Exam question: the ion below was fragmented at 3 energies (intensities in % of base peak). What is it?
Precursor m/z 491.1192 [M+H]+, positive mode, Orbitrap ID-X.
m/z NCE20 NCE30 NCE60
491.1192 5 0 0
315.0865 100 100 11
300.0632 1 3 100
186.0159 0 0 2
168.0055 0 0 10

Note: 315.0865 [C17H15O6+] is the top peak at low CE, replaced by 300.0632 [C16H12O6+] once the energy is high.
Molecular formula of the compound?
C23H22O12
Class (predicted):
Phenylpropanoids and polyketides > Flavonoids > Flavonoid glycosides
NP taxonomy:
Shikimates and Phenylpropanoids > Flavonoids
Give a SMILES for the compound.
O=c1cc(-c2ccc(OC)cc2)oc2cc(OC3OC(C(=O)O)C(O)C(O)C3O)c(OC)c(O)c12
Proper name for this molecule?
Comanthoside B
